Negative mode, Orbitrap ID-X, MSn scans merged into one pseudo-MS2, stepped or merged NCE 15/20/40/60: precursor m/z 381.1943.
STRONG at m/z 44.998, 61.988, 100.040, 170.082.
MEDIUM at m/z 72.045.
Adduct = [M+Cl]-
Neutral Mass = 346.2256
Candidate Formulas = C10H28F2N8O3 (-1.0 ppm), C20H30N2O3 (-2.1 ppm), C13H27FN8O2 (+2.3 ppm), C20H33ClF2 (+2.9 ppm); 10 CHNOPSFCl formulas within 5 ppm
Formula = C20H30N2O3
Smiles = CC1CN(C(=O)NCC2(c3ccccc3)CCOCC2)CC(C)(C)O1
